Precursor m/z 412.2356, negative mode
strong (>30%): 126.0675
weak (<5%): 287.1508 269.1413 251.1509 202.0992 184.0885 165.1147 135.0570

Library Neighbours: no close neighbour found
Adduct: [M-H]-
Neutral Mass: 413.2427
Formula: C22H31N5O3
Smiles: CC(C)(NC(=O)c1ccccc1)c1noc(CCCNC(=O)NC2CCCCC2)n1
Instrument: Bruker timsTOF Pro 2
Collision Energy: 40 eV
Ccs: 212.4
